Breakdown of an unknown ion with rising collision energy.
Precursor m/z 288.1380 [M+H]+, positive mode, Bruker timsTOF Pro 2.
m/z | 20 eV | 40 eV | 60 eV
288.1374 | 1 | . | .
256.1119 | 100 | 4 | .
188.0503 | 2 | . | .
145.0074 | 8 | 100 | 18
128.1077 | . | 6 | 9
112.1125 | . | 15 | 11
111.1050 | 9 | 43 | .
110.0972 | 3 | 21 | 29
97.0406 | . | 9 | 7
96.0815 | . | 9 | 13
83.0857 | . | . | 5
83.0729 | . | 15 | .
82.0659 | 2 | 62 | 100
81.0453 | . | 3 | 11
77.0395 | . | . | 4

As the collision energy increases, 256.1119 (C11H18N3O2S+) gives way to 82.0659 (C5H8N+) as the dominant ion.
1. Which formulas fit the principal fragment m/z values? 256.1119 C11H18N3O2S+, 145.0074 C4H5N2O2S+, 112.1125 C7H14N+, 111.1050 C7H13N+, 110.0972 C7H12N+, 96.0815 C6H10N+, 83.0729 C5H9N+, 82.0659 C5H8N+
2. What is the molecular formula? C12H21N3O3S
3. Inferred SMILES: COCC1CCCN(S(=O)(=O)c2cnn(C)c2)CC1
